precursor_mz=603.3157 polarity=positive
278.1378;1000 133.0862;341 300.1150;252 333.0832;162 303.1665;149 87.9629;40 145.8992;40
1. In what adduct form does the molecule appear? [2M+H]+
2. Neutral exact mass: 301.1539
3. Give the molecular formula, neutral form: C15H19N5O2
4. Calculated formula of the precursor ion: C30H39N10O4+
5. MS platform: Bruker timsTOF Pro 2
6. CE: stepped 20/40/60 eV
7. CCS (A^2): 222.6
